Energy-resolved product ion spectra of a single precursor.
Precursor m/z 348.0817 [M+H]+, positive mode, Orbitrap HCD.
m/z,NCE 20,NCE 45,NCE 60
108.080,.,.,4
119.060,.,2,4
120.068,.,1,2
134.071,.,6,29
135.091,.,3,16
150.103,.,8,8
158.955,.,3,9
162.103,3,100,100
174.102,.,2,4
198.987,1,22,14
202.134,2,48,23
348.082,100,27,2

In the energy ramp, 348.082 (C15H19BrN5+) starts as the base peak and 162.103 (C9H12N3+) ends as it.
Q: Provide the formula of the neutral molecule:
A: C15H18BrN5
Q: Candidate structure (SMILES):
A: Brc1cnn(CC2CN(c3ncnc4c3CCCC4)C2)c1
